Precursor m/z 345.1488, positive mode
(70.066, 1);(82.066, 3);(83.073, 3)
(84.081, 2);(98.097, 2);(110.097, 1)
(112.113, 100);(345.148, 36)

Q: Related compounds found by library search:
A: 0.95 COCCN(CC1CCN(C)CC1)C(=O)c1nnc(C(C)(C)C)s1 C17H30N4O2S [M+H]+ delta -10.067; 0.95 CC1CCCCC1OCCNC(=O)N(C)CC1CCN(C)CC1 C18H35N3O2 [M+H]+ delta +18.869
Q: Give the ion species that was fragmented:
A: [M+H]+
Q: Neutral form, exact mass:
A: 344.1406
Q: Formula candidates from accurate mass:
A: C15H24N2O5S (+2.7 ppm), C17H21N4O2P (+3.8 ppm), C15H24F4O2S (-5.2 ppm), C21H17FN4 (-6.4 ppm), C11H17F5N6O (+9.1 ppm); 71 CHNOPSFCl formulas within 10 ppm
Q: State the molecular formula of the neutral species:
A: C15H24N2O5S
Q: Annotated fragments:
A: 112.113 C7H14N+
Q: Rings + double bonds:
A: 5
Q: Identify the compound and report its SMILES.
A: Cc1oc(C)c(S(=O)(=O)N(C)CC2CCN(C)CC2)c1C(=O)O
Q: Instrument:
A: Bruker timsTOF Pro 2
Q: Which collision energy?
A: stepped 20/40/60 eV
Q: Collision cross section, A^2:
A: 172.2
